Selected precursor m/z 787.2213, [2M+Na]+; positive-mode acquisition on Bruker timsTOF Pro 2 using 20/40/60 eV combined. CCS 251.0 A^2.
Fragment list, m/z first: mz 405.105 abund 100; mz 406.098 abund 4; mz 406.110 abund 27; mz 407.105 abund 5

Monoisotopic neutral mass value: 382.1163
Determine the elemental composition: C18H20F2N2O3S
